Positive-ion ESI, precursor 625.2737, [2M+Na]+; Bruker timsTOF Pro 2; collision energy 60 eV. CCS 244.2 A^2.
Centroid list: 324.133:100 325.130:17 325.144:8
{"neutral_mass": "301.1426", "formula": "C16H19N3O3", "fragments": "324.133 C16H19N3NaO3+"}
